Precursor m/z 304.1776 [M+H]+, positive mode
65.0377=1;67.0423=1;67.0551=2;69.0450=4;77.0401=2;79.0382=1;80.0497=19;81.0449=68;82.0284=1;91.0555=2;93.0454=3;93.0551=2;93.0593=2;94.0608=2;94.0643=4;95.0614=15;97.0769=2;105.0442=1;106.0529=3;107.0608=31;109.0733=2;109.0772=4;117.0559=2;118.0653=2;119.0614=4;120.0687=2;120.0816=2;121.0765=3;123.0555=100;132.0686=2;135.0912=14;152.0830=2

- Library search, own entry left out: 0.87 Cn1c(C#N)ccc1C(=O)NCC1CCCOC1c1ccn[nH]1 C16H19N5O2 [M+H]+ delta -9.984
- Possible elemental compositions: C15H21N5O2 (+2.6 ppm), C13H26N3O3P (-2.8 ppm), C10H19F2N9 (-9.3 ppm); 14 CHNOPSFCl formulas within 10 ppm
- Predicted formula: C15H21N5O2
- For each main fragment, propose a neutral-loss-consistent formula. 123.0555 C6H7N2O+, 107.0608 C6H7N2+, 95.0614 C5H7N2+, 81.0449 C4H5N2+, 80.0497 C5H6N+
- Assign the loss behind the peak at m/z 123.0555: C9H15N3O
- Can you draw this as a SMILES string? [nH]1nccc1C1OCCCC1CNC(=O)c1cc(C)nn1C
- MS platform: Bruker timsTOF Pro 2
- Collision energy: 60 eV
- Collision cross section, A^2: 175.6
